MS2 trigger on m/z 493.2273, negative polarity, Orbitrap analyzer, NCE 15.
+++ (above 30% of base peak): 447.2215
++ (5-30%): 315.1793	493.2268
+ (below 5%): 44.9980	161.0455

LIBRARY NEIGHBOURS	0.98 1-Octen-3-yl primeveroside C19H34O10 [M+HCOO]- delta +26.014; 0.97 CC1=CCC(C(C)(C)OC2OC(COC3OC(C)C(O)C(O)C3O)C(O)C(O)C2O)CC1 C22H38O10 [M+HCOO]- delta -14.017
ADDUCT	[M+HCOO]-
FORMULA	C21H36O10
PRECURSOR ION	C22H37O12-
RDBE	4
SMILES	C=CC(C)(CCC=C(C)C)OC1OC(COC2OCC(O)C(O)C2O)C(O)C(O)C1O
NAME	(R)-Linalyl beta-vicianoside
REPORTED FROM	Vincetoxicum mongolicum
